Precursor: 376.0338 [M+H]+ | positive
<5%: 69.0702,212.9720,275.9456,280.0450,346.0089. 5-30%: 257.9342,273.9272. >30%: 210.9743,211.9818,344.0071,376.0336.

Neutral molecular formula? C13H18BrN3O3S. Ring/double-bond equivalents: 6. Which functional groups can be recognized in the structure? methoxy; sulfonamide; pyridine; aryl bromide. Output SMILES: C(CS(=O)(=O)Nc1ncc2[nH]ccc2c1Br)(OC)C(C)C. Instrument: Bruker timsTOF Pro 2. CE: 20 eV. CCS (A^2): 174.2.
